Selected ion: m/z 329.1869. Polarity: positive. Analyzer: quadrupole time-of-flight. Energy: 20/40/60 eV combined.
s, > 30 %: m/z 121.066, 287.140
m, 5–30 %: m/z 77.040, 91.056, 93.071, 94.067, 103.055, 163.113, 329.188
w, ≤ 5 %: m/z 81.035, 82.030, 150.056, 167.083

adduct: [M+H]+
candidate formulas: C18H29ClO3 (-2.7 ppm), C19H24N2O3 (+2.8 ppm), C17H26F2N2S (+3.5 ppm); 37 CHNOPSFCl formulas within 10 ppm
formula: C19H24N2O3
precursor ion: C19H25N2O3+
groups: amide; benzene ring
smiles: c1(CCNC(=O)C2(c3cc(C)no3)CC2)ccc(OC(C)C)cc1
